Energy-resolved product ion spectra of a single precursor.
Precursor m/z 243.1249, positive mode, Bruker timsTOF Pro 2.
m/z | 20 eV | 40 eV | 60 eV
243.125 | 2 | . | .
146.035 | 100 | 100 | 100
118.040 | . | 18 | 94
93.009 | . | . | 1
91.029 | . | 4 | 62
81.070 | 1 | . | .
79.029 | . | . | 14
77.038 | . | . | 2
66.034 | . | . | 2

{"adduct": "[M+H]+", "fragments": "146.035 C7H4N3O+; 118.040 C6H4N3+", "formula": "C13H14N4O", "smiles": "C(=O)(NC1CC1C1CC1)c1cnn2cccnc12"}
